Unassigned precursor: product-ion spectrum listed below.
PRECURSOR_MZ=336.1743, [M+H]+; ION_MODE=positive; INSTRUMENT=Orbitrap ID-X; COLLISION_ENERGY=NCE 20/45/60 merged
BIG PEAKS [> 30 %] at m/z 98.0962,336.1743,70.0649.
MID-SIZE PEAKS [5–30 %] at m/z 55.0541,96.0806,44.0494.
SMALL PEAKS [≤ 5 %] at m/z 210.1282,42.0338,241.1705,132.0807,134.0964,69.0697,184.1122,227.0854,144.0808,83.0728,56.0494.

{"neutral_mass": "335.1667", "precursor_ion": "C17H26N3O2S+", "fragments": "98.0962 C6H12N+, 96.0806 C6H10N+, 70.0649 C4H8N+, 55.0541 C4H7+, 44.0494 C2H6N+", "formula": "C17H25N3O2S", "rdbe": "7", "class": "Organoheterocyclic compounds > Indoles and derivatives > Indoles", "groups": "tertiary amine, sulfonamide, benzene ring, indole, piperidine", "smiles": "CNS(=O)(=O)CCc1ccc2[nH]cc(C3CCN(C)CC3)c2c1", "name": "naratriptan"}
